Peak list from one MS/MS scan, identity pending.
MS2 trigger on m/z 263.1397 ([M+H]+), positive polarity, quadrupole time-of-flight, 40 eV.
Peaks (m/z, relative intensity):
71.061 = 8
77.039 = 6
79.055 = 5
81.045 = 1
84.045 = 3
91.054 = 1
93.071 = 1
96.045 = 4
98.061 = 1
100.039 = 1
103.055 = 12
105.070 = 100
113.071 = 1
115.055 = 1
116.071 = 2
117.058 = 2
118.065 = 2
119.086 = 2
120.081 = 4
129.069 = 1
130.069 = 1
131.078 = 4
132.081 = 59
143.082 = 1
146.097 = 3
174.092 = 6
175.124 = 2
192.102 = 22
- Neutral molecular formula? C14H18N2O3
- Substructure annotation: carboxylic acid, lactam, tertiary amine, benzene ring, piperazine
- Best-matching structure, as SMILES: Cc1ccccc1C1C(=O)NCCN1CCC(=O)O
